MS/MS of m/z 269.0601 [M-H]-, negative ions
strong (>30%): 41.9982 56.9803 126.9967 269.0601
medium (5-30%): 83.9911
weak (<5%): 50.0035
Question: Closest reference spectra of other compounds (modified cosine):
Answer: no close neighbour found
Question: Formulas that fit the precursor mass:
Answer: C11H14N2O4S (-0.2 ppm), C9H16F2N2OS2 (+0.6 ppm), C11H20ClFS2 (-1.9 ppm), C10H12FN4O2P (-3.0 ppm); 17 CHNOPSFCl formulas within 5 ppm
Question: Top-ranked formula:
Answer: C11H14N2O4S
Question: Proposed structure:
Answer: O=C(NCC1(C(=O)O)CCOCC1)c1cscn1
Question: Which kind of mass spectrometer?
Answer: Orbitrap ID-X, MSn scans merged into one pseudo-MS2
Question: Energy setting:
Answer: merged NCE 20/30/40/60
